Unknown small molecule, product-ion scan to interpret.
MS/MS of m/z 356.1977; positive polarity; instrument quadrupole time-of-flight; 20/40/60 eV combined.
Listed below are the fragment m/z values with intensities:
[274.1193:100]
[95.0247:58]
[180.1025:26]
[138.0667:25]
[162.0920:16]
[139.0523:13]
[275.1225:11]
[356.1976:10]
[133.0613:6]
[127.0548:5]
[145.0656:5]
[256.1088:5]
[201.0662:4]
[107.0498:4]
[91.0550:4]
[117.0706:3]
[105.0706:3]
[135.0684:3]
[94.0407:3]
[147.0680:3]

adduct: [M+H]+
neutral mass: 355.1896
precursor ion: C20H26N3O3+
fragments: 274.1193 C14H16N3O3+; 256.1088 C14H14N3O2+; 180.1025 C10H14NO2+; 162.0920 C10H12NO+; 145.0656 C10H9O+; 138.0667 C6H8N3O+; 127.0548 C10H7+; 95.0247 C4H3N2O+
diagnostic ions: 91.0550 = benzyl/tropylium
formula: C20H25N3O3
rdbe: 10
groups: amide; phenol; benzene ring; morpholine; pyrazole
smiles: O=C(c1ccn(C2CCCCC2)n1)N1CCOC(c2cccc(O)c2)C1
name: 3-[4-(1-cyclohexyl-1H-pyrazole-3-carbonyl)morpholin-2-yl]phenol
